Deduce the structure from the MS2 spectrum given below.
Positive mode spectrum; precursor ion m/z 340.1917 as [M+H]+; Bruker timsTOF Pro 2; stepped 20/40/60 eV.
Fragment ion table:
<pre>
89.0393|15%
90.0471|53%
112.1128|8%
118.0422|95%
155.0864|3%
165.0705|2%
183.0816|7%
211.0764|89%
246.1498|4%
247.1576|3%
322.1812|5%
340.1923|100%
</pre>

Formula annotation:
C21H25NO3
Annotated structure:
O=C(c1ccc(COc2ccccc2)cc1)N1CCCCC(CO)C1
